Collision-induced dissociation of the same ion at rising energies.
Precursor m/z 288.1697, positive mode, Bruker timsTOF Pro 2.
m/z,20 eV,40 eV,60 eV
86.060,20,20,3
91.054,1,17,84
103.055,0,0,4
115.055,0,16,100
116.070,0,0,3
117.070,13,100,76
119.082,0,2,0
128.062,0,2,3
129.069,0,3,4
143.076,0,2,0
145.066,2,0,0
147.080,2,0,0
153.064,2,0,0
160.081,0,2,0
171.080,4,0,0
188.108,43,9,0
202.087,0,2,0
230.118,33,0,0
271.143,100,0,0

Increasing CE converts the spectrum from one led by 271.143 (C16H19N2O2+) to one led by 115.055 (C9H7+).
- which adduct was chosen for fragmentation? [M+H]+
- Major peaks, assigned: 271.143 C16H19N2O2+, 117.070 C9H9+, 115.055 C9H7+, 91.054 C7H7+, 86.060 C4H8NO+
- Which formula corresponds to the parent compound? C16H21N3O2
- Elucidated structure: Cc1noc(C)c1N(C)C(=O)CCC(N)c1ccccc1
